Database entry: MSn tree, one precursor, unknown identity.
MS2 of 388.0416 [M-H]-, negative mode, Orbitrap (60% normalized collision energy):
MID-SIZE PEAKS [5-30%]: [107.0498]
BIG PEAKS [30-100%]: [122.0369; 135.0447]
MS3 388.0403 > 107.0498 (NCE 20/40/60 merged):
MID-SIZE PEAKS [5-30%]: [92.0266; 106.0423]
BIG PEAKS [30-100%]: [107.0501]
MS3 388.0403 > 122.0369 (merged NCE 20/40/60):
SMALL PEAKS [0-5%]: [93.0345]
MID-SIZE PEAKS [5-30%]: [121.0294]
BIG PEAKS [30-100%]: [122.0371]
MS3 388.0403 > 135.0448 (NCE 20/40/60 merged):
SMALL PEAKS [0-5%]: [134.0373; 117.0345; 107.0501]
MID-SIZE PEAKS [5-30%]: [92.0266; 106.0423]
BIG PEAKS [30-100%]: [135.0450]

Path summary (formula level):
C19H15ClNO4S- -(C12H8ClNO3S)-> C7H7O-
C19H15ClNO4S- -(C11H8ClNO2S)-> C8H7O2-
Q: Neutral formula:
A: C19H16ClNO4S
Q: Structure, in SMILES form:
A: Cc1cc(OCc2nc(-c3ccccc3Cl)cs2)ccc1OCC(=O)O
